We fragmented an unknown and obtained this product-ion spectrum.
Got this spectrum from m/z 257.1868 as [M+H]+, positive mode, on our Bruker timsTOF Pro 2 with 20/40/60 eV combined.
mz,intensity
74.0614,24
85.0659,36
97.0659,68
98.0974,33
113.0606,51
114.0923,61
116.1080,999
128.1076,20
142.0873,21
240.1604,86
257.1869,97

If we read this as [M+H]+, the neutral should be 257.1868 - 1.0073 = 256.1795 Da.
3 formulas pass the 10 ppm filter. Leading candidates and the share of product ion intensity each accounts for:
C13H24N2O3 +3.2 ppm, 98%
C11H21FN6 -6.4 ppm, 2%
C13H24F4 -7.4 ppm, 0%
m/z 116.1080 -> C6H14NO+ (from C13H24N2O3); no match within C11H21FN6.
We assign C13H24N2O3, which fits the MS/MS peaks best (+3.2 ppm; RDBE = 3).
Fragments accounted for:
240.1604 C13H22NO3+, loss of ammonia (H3N)
116.1080 C6H14NO+, loss of C7H11NO2
114.0923 C6H12NO+, loss of C7H13NO2
113.0606 C6H9O2+, loss of C7H16N2O
98.0974 C6H12N+, loss of C7H13NO3
97.0659 C6H9O+, loss of C7H16N2O2
85.0659 C5H9O+, loss of C8H16N2O2
Which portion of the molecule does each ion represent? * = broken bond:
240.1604 *CC1(C(=O)N2CCOC(CC)C2)CCOCC1
113.0606 *C(=O)C1(*)CCOCC1
97.0659 *CC1(*)CCOCC1
Best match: C1C(CC)OCCN1C(=O)C1(CN)CCOCC1 [C13H24N2O3]
